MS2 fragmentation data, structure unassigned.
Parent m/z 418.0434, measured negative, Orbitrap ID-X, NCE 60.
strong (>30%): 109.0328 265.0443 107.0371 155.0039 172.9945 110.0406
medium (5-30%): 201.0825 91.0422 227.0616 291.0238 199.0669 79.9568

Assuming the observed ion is [M-H]-, M is 418.0434 + 1.0073 = 419.0507 Da.
Elemental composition C19H15ClFN3O3S (0.0 ppm, RDBE 13), picked from 135 formulas within 5 ppm.
Breaking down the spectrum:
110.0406 C6H5FN-, loss of C13H9ClN2O3S
91.0422 C6H5N-, loss of C13H9ClFN2O3S
79.9568 O3S-, loss of C19H14ClFN3
Fragment-to-structure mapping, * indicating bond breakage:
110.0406 *Nc1ccc(F)cc1
Answer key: 4-{[(4-chloroanilino)carbonyl]amino}-N-(4-fluorophenyl)benzenesulfonamide (C19H15ClFN3O3S); SMILES c1(NS(=O)(=O)c2ccc(NC(=O)Nc3ccc(Cl)cc3)cc2)ccc(F)cc1
